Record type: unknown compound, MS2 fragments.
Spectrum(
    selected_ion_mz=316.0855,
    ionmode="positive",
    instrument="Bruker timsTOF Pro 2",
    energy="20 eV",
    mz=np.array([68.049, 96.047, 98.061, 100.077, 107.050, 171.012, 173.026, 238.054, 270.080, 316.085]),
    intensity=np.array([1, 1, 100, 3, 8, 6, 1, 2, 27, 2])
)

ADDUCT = [M+H]+
FORMULA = C13H17NO6S
GROUPS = carboxylic acid, methoxy, sulfonamide, benzene ring, pyrrolidine
SMILES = COc1cccc(S(=O)(=O)N2CCC(OC)(C(=O)O)C2)c1
